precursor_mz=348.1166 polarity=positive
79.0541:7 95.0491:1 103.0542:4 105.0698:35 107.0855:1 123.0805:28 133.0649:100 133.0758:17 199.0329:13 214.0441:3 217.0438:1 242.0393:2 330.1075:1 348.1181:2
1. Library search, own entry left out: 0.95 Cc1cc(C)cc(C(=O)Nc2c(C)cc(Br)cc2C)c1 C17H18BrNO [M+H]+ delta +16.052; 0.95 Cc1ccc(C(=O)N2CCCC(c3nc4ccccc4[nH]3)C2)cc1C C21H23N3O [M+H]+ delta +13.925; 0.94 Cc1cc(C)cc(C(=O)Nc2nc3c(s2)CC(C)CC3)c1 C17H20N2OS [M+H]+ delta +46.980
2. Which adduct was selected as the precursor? [M+H]+
3. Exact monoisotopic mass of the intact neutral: 347.1092
4. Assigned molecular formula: C20H17N3OS
5. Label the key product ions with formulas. 214.0441 C11H8N3S+, 199.0329 C11H7N2S+, 133.0649 C9H9O+, 105.0698 C8H9+, 103.0542 C8H7+, 79.0541 C6H7+
6. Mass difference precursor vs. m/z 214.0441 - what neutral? C9H10O
7. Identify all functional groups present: amide, benzene ring, imidazole, thiazole
8. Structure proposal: Cc1ccc(C(=O)Nc2cccc(-c3cn4ccsc4n3)c2)cc1C
9. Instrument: Orbitrap ID-X
10. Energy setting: NCE 60%
